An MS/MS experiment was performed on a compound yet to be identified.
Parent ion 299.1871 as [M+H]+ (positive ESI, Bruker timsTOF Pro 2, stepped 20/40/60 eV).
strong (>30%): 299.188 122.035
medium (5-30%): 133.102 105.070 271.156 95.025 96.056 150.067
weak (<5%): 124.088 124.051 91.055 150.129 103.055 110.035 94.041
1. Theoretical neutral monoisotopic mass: 298.1794
2. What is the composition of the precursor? C17H23N4O+
3. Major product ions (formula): 271.156 C15H19N4O+; 133.102 C10H13+; 122.035 C5H4N3O+; 105.070 C8H9+; 95.025 C4H3N2O+
4. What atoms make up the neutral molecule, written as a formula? C17H22N4O
5. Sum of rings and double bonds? 9
6. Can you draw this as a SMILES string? CCc1ccc(CCNC(=O)c2cnn3c2NCCC3)cc1
7. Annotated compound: N-[2-(4-ethylphenyl)ethyl]-4H,5H,6H,7H-pyrazolo[1,5-a]pyrimidine-3-carboxamide
